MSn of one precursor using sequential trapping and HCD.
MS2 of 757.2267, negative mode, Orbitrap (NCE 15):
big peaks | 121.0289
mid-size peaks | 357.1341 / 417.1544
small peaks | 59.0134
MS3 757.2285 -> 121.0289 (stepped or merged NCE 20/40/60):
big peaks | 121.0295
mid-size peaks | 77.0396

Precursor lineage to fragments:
C38H42ClO14- -(C31H37ClO12)-> C7H5O2-
Adduct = [M+Cl]-
Formula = C38H42O14
Class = Organic acids and derivatives / Carboxylic acids and derivatives
Np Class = Terpenoids; Diterpenoids
Name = Kansuinine B
Smiles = C=C1C(OC(=O)c2ccccc2)C(O)C(=O)C(C)(C)C2OC2C(C)C(=O)C2(OC(C)=O)C(C1OC(=O)c1ccccc1)C(OC(C)=O)C(C)(O)C2O
Reported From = Euphorbia kansui
